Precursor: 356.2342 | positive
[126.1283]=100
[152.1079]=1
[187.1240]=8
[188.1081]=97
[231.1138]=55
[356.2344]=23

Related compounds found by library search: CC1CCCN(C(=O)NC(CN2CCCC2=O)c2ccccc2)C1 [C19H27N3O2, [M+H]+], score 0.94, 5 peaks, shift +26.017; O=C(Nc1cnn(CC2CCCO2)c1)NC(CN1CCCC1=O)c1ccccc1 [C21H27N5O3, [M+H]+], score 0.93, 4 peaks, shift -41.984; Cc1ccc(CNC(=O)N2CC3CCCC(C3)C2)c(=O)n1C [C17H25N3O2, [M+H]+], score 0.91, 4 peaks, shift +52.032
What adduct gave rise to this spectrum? [M+H]+
What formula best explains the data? C21H29N3O2
If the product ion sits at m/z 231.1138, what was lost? C8H15N
Q: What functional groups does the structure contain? lactam, urea, benzene ring, piperidine
Proposed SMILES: O=C1CCCN1CC(NC(=O)N1CCC2(CCC2)CC1)c1ccccc1
Instrument: Bruker timsTOF Pro 2
Which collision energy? 20 eV
CCS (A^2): 191.8
